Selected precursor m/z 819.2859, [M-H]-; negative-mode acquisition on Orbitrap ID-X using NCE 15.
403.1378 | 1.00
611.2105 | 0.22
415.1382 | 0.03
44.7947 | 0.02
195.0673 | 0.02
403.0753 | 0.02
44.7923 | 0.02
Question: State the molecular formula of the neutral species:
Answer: C43H48O16
Question: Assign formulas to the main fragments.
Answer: 611.2105 C32H35O12-; 415.1382 C22H23O8-
Question: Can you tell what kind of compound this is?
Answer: Diphenylmethanes
Question: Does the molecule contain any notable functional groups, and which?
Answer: ketone, phenol, benzene ring
Question: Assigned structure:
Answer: CCCC(=O)c1c(O)c(CC2=C(O)C(C)(C)C(=O)C(C(C)=O)=C2O)c(O)c(Cc2c(O)c(CC3=C(O)C(C)(C)C(=O)C(C(C)=O)=C3O)c(O)c(C(=O)CCC)c2O)c1O
Question: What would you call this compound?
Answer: Dryocrassin ABBA
